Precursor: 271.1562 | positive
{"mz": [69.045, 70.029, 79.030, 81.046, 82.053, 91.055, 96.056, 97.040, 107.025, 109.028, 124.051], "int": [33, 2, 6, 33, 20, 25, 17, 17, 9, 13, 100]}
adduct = [M+H]+
formula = C15H18N4O
fragments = 124.051 C5H6N3O+, 81.046 C4H5N2+, 69.045 C3H5N2+
rdbe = 9
groups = urea, benzene ring, pyrazole
smiles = CC1CN(C(=O)Nc2cnn(C)c2)C1c1ccccc1
instrument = Bruker timsTOF Pro 2
collision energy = 60 eV
ccs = 170.5
